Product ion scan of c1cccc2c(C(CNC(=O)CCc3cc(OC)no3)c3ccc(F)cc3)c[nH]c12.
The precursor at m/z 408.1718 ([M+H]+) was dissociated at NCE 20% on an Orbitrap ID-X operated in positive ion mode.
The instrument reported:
138.0710 100 C8H9FN+
154.0494 6 C7H8NO3+
171.0761 2 C7H11N2O3+
238.1021 98 C16H13FN+
291.1136 89 C15H16FN2O3+
